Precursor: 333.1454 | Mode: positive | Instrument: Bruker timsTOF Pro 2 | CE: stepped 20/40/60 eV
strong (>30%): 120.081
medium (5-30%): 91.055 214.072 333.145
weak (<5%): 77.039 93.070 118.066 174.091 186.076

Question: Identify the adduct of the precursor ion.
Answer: [M+H]+
Question: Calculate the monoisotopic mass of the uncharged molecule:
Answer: 332.1372
Question: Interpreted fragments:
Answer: 214.072 C9H12NO5+, 120.081 C8H10N+, 91.055 C7H7+
Question: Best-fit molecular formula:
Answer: C17H20N2O5
Question: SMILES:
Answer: Cc1ccc(N2CC(C(=O)N3CCOC(C(=O)O)C3)CC2=O)cc1
